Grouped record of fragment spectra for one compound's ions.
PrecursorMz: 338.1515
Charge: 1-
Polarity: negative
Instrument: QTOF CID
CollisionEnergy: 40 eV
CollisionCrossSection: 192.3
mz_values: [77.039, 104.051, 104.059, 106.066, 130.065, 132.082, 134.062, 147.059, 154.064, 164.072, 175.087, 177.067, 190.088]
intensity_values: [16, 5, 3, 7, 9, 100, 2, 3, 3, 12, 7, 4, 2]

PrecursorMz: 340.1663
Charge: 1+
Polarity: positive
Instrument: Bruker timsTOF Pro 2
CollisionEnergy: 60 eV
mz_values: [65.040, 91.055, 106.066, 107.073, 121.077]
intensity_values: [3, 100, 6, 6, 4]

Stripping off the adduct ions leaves 339.1588 from 338.1515 as [M-H]-; 339.1590 from 340.1663 as [M+H]+.
formula: C19H21N3O3
fragments: from the [M+H]+ precursor, 121.077 C7H9N2+, 107.073 C7H9N+, 106.066 C7H8N+, 91.055 C7H7+
smiles: Cc1ccc(CNC(=O)C2COCC(=O)N2Cc2ccccc2)cn1
